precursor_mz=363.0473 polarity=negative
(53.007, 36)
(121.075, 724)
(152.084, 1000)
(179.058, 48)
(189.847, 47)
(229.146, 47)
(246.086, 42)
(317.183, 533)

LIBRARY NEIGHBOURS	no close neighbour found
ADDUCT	[M-H]-
FORMULA	C15H17BrN4O2
RDBE	9
SMILES	O=C(NCc1ccc(Br)cn1)c1n[nH]c2c1CC(C)OC2C
NAME	rac-(5R,7S)-N-[(5-bromopyridin-2-yl)methyl]-5,7-dimethyl-1H,4H,5H,7H-pyrano[3,4-c]pyrazole-3-carboxamide
INSTRUMENT	Bruker timsTOF Pro 2
COLLISION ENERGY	40 eV
CCS	194.3
